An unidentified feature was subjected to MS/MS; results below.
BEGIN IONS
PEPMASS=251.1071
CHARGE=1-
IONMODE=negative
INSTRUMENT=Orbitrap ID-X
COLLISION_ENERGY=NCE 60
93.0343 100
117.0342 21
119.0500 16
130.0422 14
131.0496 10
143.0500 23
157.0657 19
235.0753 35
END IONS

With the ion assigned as [M-H]-, the free molecule has mass 251.1071 + 1.0073 = 252.1144.
5 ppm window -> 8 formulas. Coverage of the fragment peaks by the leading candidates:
C7H14F2N6O2 -1.0 ppm, 100%
C17H16O2 -2.6 ppm, 100%
C10H13FN6O +3.5 ppm, 85%
Candidate C17H16O2 preferred (-2.6 ppm, RDBE 10); candidates such as C7H14F2N6O2 achieve the same coverage only with more heteroatom kinds.
Fragment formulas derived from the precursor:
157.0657 C11H9O-, loss of C6H6O
130.0422 C9H6O-, loss of C8H9O
119.0500 C8H7O-, loss of C9H8O
117.0342 C8H5O-, loss of C9H10O
93.0343 C6H5O-, loss of C11H10O
Fragment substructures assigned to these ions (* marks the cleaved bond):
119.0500 *C=Cc1ccc(O)cc1
117.0342 *C=Cc1ccc(O)cc1
Which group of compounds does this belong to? Lignans, neolignans and related compounds
Assigned: (-)-nyasol / C17H16O2 / c1cc(O)ccc1C=CC(C=C)c1ccc(O)cc1
